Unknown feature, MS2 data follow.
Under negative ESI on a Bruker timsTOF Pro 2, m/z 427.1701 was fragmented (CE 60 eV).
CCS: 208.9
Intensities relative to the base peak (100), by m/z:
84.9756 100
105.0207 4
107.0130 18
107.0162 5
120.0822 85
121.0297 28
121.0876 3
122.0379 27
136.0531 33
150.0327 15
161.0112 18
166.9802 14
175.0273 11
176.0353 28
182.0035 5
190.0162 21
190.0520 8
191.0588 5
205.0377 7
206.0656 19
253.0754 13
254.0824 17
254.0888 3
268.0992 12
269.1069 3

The [M-H]- assignment implies a neutral mass of 427.1701 + 1.0073 = 428.1774 Da.
formula_candidates=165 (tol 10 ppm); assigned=C23H28N2O4S; error=+0.9 ppm; rdbe=11
Major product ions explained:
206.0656 C11H12NOS-, loss of C12H15NO3
176.0353 C9H6NO3-, loss of C14H21NOS
161.0112 C8H3NO3-, loss of C15H24NOS
150.0327 C8H6O3-, loss of C15H21N2OS
136.0531 C8H8O2-, loss of C15H19N2O2S
122.0379 C7H6O2-, loss of C16H21N2O2S
121.0297 C7H5O2-, loss of C16H22N2O2S
120.0822 C8H10N-, loss of C15H17NO4S
84.9756 C3HOS-, loss of C20H26N2O3
Rough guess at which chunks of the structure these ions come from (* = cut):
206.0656 *SCC(*)C(=O)Nc1ccc(C)c(C)c1
150.0327 *Oc1ccc(C(*)=O)cc1OC
136.0531 *C(=O)c1ccc(*)c(OC)c1
122.0379 *Oc1ccc(*)cc1OC
Final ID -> COc1cc(C(=O)N2CSCC2C(=O)Nc2ccc(C)c(C)c2)ccc1OC(C)C | C23H28N2O4S
Caveat: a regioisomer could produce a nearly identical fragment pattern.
